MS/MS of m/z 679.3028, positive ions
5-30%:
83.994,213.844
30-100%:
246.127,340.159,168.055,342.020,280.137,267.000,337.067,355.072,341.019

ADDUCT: [2M+H]+
FORMULA: C17H22FNO5
INSTRUMENT: Bruker timsTOF Pro 2
COLLISION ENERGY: stepped 20/40/60 eV
CCS: 239.6
